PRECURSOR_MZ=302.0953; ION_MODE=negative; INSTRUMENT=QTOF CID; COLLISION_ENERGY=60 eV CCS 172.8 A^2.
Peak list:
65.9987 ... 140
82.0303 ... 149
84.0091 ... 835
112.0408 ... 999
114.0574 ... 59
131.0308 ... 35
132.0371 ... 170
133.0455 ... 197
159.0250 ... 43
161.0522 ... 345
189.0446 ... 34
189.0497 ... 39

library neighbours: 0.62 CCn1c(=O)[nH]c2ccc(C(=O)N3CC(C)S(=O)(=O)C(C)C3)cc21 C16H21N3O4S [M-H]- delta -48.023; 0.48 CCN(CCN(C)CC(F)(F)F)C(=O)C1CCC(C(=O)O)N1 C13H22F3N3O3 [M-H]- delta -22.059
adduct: [M-H]-
formula: C15H14FN3O3
precursor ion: C15H13FN3O3-
fragments: 161.0522 C9H6FN2-; 112.0408 C5H6NO2-; 84.0091 C3H2NO2-
smiles: O=C1CCC(COC(=O)c2c[nH]nc2-c2ccc(F)cc2)N1
name: (5-oxopyrrolidin-2-yl)methyl 3-(4-fluorophenyl)-1H-pyrazole-4-carboxylate
